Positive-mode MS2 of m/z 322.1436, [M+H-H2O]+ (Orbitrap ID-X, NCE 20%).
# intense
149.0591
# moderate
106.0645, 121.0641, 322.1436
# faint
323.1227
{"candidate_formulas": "C20H21NO4 (-0.5 ppm), C12H23ClFN5O3 (-1.3 ppm), C12H25N3O6S (+1.4 ppm), C15H24F3NO2S (-3.2 ppm), C15H21F4NO3 (+3.3 ppm); 25 CHNOPSFCl formulas within 5 ppm", "formula": "C20H21NO4", "fragments": "149.0591 C9H9O2+; 121.0641 C8H9O+; 106.0645 C7H8N+", "smiles": "CCOc1ccccc1C(=O)NCC(C)(O)c1cc2ccccc2o1", "name": "N-[2-(1-benzofuran-2-yl)-2-hydroxypropyl]-2-ethoxybenzamide"}
